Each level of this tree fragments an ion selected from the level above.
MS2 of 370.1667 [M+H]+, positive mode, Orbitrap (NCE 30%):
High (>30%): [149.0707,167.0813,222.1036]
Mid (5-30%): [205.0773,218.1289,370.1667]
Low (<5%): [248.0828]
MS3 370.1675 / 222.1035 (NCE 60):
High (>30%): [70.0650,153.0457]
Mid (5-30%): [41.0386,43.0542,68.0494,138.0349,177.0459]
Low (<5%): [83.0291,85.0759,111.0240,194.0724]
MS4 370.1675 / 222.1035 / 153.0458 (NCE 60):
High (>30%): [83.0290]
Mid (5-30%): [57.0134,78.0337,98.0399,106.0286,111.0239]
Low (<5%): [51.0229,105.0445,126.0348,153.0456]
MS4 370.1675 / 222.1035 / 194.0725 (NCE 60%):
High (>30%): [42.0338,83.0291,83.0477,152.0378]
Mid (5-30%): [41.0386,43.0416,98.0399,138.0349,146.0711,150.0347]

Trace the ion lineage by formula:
C19H21FN5O2+, minus C8H8N2O gives C11H13FN3O+, minus C4H7N gives C7H6FN2O+
C19H21FN5O2+, minus C8H8N2O gives C11H13FN3O+, minus C2H4 gives C9H9FN3O+
- What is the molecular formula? C19H20FN5O2
- Suggested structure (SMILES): O=C(c1n[nH]c2c1CCCC2)N1CCC(Nc2nc3c(F)cccc3o2)C1
